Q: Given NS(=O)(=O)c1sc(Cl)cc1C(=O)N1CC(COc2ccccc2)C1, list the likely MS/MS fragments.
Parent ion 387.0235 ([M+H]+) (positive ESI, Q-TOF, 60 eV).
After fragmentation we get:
# m/z (Th)|Abund
77.0395|31
79.0552|13
87.9957|59
91.0548|100
104.9566|98
107.0500|41
131.0502|14
131.9676|24
132.0572|21
144.9521|19
147.9626|16
223.9245|25
